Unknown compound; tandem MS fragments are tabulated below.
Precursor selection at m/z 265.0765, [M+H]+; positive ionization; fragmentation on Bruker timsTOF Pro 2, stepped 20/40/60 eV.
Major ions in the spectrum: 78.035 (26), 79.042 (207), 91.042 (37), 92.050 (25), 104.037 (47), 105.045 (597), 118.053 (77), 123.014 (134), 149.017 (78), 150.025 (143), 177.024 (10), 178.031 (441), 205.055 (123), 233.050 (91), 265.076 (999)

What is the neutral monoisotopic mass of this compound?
264.0681
Identify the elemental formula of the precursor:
C11H13N4O2S+
Which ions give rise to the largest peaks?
233.050 C10H9N4OS+; 205.055 C9H9N4S+; 79.042 C5H5N+
Any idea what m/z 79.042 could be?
C5H5N+
Losses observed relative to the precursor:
CH4O (methanol) to 233.050
Determine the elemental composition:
C11H12N4O2S
Calc. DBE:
8
Functional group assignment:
ester; methoxy; thioether; pyridine
Structure, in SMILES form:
CC(Sc1n[nH]c(-c2cccnc2)n1)C(=O)OC
